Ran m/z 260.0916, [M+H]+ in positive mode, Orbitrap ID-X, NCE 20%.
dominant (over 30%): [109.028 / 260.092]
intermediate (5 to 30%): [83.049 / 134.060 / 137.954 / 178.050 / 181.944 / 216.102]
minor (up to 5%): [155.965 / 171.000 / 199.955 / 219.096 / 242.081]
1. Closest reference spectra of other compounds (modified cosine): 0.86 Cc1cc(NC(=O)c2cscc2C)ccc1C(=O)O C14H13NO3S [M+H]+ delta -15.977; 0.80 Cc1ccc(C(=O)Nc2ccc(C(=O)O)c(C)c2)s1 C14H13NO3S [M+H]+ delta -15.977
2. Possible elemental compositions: C14H13NO4 (-0.5 ppm), C9H14ClN5O2 (+2.8 ppm), C7H13N7O2S (-3.2 ppm), C7H19ClN3O3P (-3.6 ppm); 12 CHNOPSFCl formulas within 5 ppm
3. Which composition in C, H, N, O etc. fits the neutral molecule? C14H13NO4
4. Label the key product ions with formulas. 216.102 C13H14NO2+, 109.028 C6H5O2+, 83.049 C5H7O+
5. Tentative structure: Cc1cc(NC(=O)c2ccoc2C)ccc1C(=O)O
